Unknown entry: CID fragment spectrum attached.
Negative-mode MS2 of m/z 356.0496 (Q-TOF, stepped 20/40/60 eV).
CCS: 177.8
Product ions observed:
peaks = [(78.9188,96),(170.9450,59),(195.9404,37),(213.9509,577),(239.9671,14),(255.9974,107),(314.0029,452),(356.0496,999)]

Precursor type [M-H]-; M(neutral) = 356.0496 + 1.0073 = 357.0569 Da.
Elemental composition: C15H20BrNO4, -1.9 ppm, RDBE 6.
Can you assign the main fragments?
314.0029 C12H13BrNO4-, loss of propene (C3H6)
255.9974 C10H11BrNO2-, loss of C5H8O2
213.9509 C7H5BrNO2-, loss of C8H14O2
195.9404 C7H3BrNO-, loss of C8H16O3
170.9450 C6H4BrO-, loss of C9H15NO3
78.9188 Br-, loss of C15H19NO4; bromide
Proposed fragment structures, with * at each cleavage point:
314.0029 *Oc1cc(Br)ccc1C(=O)NC(C)C(C)C(=O)O
255.9974 *NC(=O)c1ccc(Br)cc1OC(C)C
213.9509 *NC(=O)c1ccc(Br)cc1O*
195.9404 *NC(=O)c1ccc(Br)cc1*
The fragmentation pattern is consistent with CC(C)Oc1cc(Br)ccc1C(=O)NC(C)C(C)C(=O)O, formula C15H20BrNO4.
